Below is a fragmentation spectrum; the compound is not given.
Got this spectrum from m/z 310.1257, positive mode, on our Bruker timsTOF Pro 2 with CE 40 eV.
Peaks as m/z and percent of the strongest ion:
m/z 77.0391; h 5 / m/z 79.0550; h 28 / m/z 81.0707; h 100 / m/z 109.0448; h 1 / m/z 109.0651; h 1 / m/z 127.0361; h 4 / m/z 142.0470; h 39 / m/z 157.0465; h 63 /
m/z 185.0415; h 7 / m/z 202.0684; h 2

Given [M+H]+, one obtains M = 310.1257 - 1.0073 = 309.1184 Da.
33 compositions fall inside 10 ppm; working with C16H17F2NO3 (+2.5 ppm; RDBE 8).
How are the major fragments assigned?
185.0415 C9H7F2O2+, loss of C7H11NO
157.0465 C8H7F2O+, loss of C8H11NO2
142.0470 C7H6F2N+, loss of C9H12O3
127.0361 C7H5F2+, loss of C9H13NO3
81.0707 C6H9+, loss of C10H9F2NO3
77.0391 C6H5+, loss of C10H13F2NO3; phenyl
Bond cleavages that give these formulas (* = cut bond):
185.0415 *C(C(=O)OC)c1cc(F)ccc1F
157.0465 *C(=O)C(*)c1cc(F)ccc1F
142.0470 *NC(*)c1cc(F)ccc1F
127.0361 *C(*)c1cc(F)ccc1F
Everything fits C1=CCC(C(=O)NC(C(=O)OC)c2cc(F)ccc2F)CC1, a C16H17F2NO3 molecule.
